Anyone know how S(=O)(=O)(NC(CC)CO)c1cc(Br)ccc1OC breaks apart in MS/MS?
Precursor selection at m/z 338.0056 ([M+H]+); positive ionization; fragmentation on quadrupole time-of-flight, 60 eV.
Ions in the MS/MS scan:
strong (>30%): 76.031 [C6H4+] 78.047 [C6H6+] 154.950 [C6H4Br+]
medium (5-30%): 74.016 75.023 [C6H3+] 77.039 [C6H5+] 94.042 141.941 [C5H3Br+] 169.937 [C6H3BrO+] 171.935 184.953
